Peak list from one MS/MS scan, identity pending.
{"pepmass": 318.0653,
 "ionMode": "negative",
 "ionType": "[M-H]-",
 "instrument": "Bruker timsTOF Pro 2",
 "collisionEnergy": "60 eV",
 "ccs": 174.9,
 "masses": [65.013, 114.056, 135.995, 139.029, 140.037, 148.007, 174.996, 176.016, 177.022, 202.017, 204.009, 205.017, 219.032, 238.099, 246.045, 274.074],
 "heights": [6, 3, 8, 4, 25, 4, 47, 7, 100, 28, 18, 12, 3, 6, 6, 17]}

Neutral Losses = CO2 (carbon dioxide) to 274.074
Formula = C15H14ClN3O3
Smiles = c1cc(-c2cc(C(=O)N3CCCC3C(=O)O)[nH]n2)ccc1Cl
